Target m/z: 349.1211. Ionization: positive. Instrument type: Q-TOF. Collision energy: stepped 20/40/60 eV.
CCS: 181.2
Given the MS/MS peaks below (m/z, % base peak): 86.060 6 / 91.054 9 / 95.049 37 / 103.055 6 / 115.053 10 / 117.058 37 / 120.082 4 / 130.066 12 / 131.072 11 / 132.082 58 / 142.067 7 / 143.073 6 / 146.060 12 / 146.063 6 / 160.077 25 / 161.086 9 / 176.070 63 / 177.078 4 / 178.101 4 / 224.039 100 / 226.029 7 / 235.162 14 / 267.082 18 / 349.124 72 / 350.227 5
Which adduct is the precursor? [M+H]+. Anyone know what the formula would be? C17H20N2O4S. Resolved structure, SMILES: Cc1occc1CN(C)S(=O)(=O)c1ccc2c(c1)C(C)(C)C(=O)N2.
